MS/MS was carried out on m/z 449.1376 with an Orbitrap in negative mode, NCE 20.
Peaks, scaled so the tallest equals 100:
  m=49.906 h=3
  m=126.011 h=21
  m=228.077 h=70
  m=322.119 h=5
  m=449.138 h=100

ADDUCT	[M-H]-
CANDIDATE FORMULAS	C24H23ClN4O3 (-2.2 ppm), C9H24ClF5N10OS (-3.4 ppm), C20H24FN4O5P (-4.4 ppm); 139 CHNOPSFCl formulas within 5 ppm
FORMULA	C24H23ClN4O3
PRECURSOR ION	C24H22ClN4O3-
NAME	N-(3-CHLOROPHENYL)-1-(3-CYANO-6,7-DIMETHOXYQUINOLIN-4-YL)PIPERIDINE-4-CARBOXAMIDE
SMILES	COc1cc2ncc(C#N)c(N3CCC(C(=O)Nc4cccc(Cl)c4)CC3)c2cc1OC
